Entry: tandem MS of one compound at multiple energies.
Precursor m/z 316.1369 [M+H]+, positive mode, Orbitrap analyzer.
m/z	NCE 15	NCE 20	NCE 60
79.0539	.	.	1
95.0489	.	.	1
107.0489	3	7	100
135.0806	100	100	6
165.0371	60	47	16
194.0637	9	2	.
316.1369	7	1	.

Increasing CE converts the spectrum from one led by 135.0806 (C9H11O+) to one led by 107.0489 (C7H7O+).
Major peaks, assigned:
165.0371 C9H9OS+; 135.0806 C9H11O+; 107.0489 C7H7O+
Anyone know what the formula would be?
C18H21NO2S
What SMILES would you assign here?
CCOc1ccc(CNC(=O)c2cc3c(s2)CCCC3)cc1
